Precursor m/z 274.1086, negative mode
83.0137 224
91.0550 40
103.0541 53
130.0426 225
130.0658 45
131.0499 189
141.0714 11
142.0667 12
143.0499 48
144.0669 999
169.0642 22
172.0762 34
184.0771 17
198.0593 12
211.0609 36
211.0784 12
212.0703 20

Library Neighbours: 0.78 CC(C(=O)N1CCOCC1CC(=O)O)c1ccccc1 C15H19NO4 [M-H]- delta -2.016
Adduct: [M-H]-
Candidate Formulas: C15H17NO4 (+0.4 ppm), C10H17F4NO3 (+5.2 ppm), C8H14FN7O3 (+6.0 ppm); 18 CHNOPSFCl formulas within 10 ppm
Formula: C15H17NO4
Fragments: 144.0669 C6H10NO3-, 131.0499 C9H7O-, 130.0426 C9H6O-, 103.0541 C8H7-, 83.0137 C4H3O2-
Smiles: O=C(O)CC1COCCN1C(=O)C1Cc2ccccc21
Instrument: Bruker timsTOF Pro 2
Collision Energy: 40 eV
Ccs: 169.2
